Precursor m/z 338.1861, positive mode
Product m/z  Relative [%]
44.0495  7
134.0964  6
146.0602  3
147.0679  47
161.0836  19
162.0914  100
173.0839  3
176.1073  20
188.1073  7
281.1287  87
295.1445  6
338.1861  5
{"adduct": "[M+H]+", "formula": "C20H23N3O2", "fragments": "281.1287 C17H17N2O2+; 176.1073 C11H14NO+; 162.0914 C10H12NO+", "name": "Phenserine", "smiles": "CN1CCC2(C)c3cc(OC(=O)Nc4ccccc4)ccc3N(C)C12", "instrument": "Orbitrap ID-X", "collision_energy": "NCE 15/20/60 merged"}
